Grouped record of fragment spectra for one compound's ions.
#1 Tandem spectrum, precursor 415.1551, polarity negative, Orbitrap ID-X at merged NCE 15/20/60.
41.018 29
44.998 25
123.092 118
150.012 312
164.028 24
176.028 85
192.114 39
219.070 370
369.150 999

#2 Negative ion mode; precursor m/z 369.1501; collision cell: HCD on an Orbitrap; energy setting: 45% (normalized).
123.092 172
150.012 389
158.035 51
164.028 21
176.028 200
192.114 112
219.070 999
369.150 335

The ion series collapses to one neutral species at 370.1569 from 415.1551 as [M+HCOO]-, 370.1574 from 369.1501 as [M-H]-.
Question: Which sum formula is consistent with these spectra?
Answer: C18H22N6OS
Question: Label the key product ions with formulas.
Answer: from the [M+HCOO]- precursor, 369.150 C18H21N6OS-, 219.070 C10H11N4S-, 176.028 C8H6N3S-, 150.012 C6H4N3S-, 123.092 C7H11N2-
Question: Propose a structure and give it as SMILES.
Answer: CC(C)(C)c1[nH]ncc1C(=O)N1CCN(c2ncnc3sccc23)CC1
